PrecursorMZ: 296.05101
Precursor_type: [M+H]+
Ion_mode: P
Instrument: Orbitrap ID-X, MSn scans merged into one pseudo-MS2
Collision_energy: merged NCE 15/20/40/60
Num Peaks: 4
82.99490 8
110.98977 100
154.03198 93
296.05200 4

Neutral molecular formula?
C14H14ClNO2S
Q: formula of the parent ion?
C14H15ClNO2S+
Fragment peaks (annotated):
154.03198 C7H8NOS+; 110.98977 C5H3OS+; 82.99490 C4H3S+
Deduced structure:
Cc1cc(Cl)ccc1OCCNC(=O)c1cccs1
